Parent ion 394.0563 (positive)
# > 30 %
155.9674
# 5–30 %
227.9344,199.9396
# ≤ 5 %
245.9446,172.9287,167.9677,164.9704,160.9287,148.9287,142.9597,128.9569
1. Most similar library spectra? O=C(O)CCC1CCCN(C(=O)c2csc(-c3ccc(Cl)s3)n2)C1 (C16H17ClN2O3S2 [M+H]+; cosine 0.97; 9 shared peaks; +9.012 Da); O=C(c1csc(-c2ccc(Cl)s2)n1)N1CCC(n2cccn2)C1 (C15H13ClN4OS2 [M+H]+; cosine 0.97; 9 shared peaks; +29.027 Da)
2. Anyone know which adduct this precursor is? [M+H]+
3. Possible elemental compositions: C9H13ClF4N7O2P (-0.7 ppm), C16H16ClN5OS2 (+1.4 ppm), C16H13ClFN5O2S (+7.1 ppm), C15H13FN5O3PS (+7.5 ppm); 188 CHNOPSFCl formulas within 10 ppm
4. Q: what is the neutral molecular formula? C16H16ClN5OS2
5. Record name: 1-[2-(5-chlorothiophen-2-yl)-1,3-thiazole-4-carbonyl]-3-[(1H-1,2,3-triazol-1-yl)methyl]piperidine
6. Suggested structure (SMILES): O=C(c1csc(-c2ccc(Cl)s2)n1)N1CCCC(Cn2ccnn2)C1
7. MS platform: Bruker timsTOF Pro 2
8. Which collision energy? 60 eV
9. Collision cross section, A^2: 187.3
